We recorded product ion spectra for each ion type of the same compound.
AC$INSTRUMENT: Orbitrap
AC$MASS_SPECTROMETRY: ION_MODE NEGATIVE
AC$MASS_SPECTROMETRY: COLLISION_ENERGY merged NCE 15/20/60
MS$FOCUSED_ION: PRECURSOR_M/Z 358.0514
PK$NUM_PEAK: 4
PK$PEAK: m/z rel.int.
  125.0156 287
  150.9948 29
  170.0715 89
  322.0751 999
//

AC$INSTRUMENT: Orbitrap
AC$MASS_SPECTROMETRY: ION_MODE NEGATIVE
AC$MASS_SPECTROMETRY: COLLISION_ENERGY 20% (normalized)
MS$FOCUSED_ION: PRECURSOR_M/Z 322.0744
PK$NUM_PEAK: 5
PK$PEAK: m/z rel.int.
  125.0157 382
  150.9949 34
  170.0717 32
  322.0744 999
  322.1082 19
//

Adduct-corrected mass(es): 323.0820 from 358.0514 as [M+Cl]-; 323.0817 from 322.0744 as [M-H]-.
Formula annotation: C18H14ClN3O
Label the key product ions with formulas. from the [M+Cl]- precursor, 322.0751 C18H13ClN3O-
Q: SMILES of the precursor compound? O=C(Cc1ccc(Cl)cc1)Nc1cnc(-c2ccccc2)nc1
